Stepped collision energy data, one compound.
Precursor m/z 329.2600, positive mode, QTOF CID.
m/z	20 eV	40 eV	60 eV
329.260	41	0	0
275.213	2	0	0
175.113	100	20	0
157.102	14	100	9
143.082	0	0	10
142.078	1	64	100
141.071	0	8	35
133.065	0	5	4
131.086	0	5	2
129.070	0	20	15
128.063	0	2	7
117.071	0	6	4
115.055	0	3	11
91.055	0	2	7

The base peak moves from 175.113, C12H15O+, at the lowest energy to 142.078, C11H10+, at the highest.
{"adduct": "[M+H]+", "fragments": "175.113 C12H15O+; 157.102 C12H13+; 142.078 C11H10+; 141.071 C11H9+; 129.070 C10H9+; 115.055 C9H7+", "formula": "C21H32N2O", "smiles": "CCC(C)(C)c1ccccc1C(=O)N1CCC(NCC2CC2)CC1"}
